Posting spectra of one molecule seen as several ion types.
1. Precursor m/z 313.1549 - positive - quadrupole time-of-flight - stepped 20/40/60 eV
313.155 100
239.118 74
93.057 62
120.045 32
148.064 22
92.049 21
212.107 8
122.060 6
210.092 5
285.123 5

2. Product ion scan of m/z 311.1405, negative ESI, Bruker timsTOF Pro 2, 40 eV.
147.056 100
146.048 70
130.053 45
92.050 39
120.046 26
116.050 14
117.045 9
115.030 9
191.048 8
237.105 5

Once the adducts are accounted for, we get 312.1476 from 313.1549 as [M+H]+, 312.1478 from 311.1405 as [M-H]-.
Formula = C18H20N2O3
Fragments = from the [M-H]- precursor, 147.056 C8H7N2O-, 146.048 C8H6N2O-, 120.046 C7H6NO-, 116.050 C8H6N-, 92.050 C6H6N-
Smiles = CCOC(=O)C(Cc1ccccc1)NC(=O)c1ccc(C)nc1
